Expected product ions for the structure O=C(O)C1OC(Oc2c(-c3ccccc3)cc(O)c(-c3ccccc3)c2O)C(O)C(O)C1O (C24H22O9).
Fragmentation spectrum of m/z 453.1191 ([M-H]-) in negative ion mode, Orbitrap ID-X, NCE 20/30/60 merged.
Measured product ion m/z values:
major (over 30%) | 277.0856 113.0245
moderate (5 to 30%) | 453.1165 175.0246 85.0295 59.0138 71.0138 101.0398 117.0348 131.0504 159.0453 247.0757 99.0088 186.0321 75.0087 276.0780
